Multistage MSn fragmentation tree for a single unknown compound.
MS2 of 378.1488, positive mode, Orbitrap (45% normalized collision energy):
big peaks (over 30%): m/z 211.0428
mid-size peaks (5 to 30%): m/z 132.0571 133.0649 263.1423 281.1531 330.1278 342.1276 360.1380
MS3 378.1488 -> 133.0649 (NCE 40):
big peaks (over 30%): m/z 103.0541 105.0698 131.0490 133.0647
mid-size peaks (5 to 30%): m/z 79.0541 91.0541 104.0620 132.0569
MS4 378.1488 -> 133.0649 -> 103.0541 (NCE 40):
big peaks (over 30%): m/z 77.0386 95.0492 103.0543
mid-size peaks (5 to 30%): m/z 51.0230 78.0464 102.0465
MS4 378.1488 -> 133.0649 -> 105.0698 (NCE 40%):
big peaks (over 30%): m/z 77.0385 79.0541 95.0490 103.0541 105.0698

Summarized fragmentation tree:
C18H24N3O4S+ -(C9H15N3O3S)-> C9H9O+ -(CH2O)-> C8H7+
C18H24N3O4S+ -(C9H15N3O3S)-> C9H9O+ -(CO)-> C8H9+
ADDUCT: [M+H]+
FORMULA: C18H23N3O4S
SMILES: CCc1ccc(S(C)(=O)=O)cc1C(=O)Nc1cc(C2CCOCC2)[nH]n1
